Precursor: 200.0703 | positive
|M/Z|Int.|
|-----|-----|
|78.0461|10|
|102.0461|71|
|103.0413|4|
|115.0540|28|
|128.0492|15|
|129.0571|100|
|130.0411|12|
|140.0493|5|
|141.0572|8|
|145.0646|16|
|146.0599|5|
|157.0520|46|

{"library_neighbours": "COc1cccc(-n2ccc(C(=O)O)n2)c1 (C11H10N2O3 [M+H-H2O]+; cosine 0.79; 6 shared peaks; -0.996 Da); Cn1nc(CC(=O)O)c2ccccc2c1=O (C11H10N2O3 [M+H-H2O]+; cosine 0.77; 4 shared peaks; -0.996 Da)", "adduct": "[M+H-H2O]+", "candidate_formulas": "C10H13F2NS (-0.4 ppm), C12H11NO3 (-1.4 ppm), C7H12ClN5O (+2.5 ppm), C6H12N5O2P (+3.3 ppm), C7H11F4NO2 (+4.6 ppm)", "formula": "C12H11NO3", "fragments": "157.0520 C10H7NO+; 129.0571 C9H7N+; 128.0492 C9H6N+", "groups": "carboxylic acid; methoxy; benzene ring", "smiles": "c1c(OC)cccc1-c1c[nH]cc1C(=O)O", "instrument": "Orbitrap ID-X", "collision_energy": "NCE 60%"}
